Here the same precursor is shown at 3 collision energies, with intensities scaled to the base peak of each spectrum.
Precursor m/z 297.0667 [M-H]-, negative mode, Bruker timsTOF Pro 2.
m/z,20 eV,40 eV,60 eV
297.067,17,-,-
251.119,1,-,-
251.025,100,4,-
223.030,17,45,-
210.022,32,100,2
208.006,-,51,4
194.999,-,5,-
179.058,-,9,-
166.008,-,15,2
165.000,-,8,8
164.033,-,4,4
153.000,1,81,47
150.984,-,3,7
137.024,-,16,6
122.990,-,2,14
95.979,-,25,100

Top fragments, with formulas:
251.025 C9H7N4O3S-; 223.030 C8H7N4O2S-
Formula:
C11H14N4O4S
Elucidated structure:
CCOC(=O)CSc1nc2c([nH]1)c(=O)n(C)c(=O)n2C
